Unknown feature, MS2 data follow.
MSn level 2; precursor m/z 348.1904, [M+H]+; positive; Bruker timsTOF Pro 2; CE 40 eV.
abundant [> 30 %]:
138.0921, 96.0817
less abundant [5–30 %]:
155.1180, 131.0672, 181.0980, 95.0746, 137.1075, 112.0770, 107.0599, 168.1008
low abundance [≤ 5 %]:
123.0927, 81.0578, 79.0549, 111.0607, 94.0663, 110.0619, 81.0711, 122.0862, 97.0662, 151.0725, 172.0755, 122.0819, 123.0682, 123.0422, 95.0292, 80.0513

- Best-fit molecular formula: C16H24F3N3O2
- Enter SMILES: Cc1noc(C)c1CC(C)NC(=O)NC1CCC(C(F)(F)F)CC1
